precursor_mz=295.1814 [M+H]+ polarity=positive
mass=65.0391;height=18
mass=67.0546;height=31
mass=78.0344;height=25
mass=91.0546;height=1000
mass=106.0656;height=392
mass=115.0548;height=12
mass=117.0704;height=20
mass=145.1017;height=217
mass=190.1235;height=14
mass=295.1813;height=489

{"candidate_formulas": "C16H23FN2O2 (-0.8 ppm), C19H22N2O (+3.1 ppm), C9H23FN8S (-3.1 ppm), C18H27ClO (-3.1 ppm), C14H22F4N2 (+7.5 ppm); 14 CHNOPSFCl formulas within 10 ppm", "formula": "C19H22N2O", "groups": "amide, benzene ring, pyridine", "smiles": "O=C(NCCc1ccccn1)C1(Cc2ccccc2)CCC1", "instrument": "Bruker timsTOF Pro 2", "collision_energy": "20/40/60 eV combined", "ccs": "167.5"}
